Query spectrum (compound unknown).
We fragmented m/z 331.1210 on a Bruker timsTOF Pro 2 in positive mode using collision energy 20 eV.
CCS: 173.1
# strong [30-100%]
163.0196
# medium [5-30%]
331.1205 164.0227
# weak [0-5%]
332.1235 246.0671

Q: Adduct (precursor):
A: [M+H]+
Q: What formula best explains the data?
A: C16H15FN4O3
Q: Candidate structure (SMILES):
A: Cn1ncnc1C1COCCN1C(=O)c1ccc(F)c2occc12
